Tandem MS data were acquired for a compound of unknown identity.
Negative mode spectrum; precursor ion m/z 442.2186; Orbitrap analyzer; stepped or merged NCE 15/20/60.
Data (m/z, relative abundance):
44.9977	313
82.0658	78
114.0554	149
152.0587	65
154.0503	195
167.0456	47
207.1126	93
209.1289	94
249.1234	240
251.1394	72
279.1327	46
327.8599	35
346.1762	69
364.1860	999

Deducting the [M+HCOO]- adduct from the precursor gives 442.2186 - 44.9982 = 397.2204 Da.
Taking C19H31N3O6 from the 25 candidates at 5 ppm (-2.2 ppm error, RDBE 6).
Peak-by-peak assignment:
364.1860 C18H26N3O5-, loss of C2H6O3
249.1234 C13H17N2O3-, loss of C7H15NO5
154.0503 C7H8NO3-, loss of C13H24N2O5
114.0554 C5H8NO2-, loss of C15H24N2O6
44.9977 CHO2-, loss of C19H31N3O6
Fragment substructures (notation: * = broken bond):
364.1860 *C(=O)C1CCCN1C(=O)C(NC(=O)C1OC1C(=O)NCCC)C(C)CC
249.1234 *C1OC1C(=O)NC(C(=O)N1CCCC1*)C(C)CC
Confirmed: CCCNC(=O)C1OC1C(=O)NC(C(=O)N1CCCC1C(=O)OC)C(C)CC (C19H31N3O6).
Structural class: Amino acids, peptides, and analogues
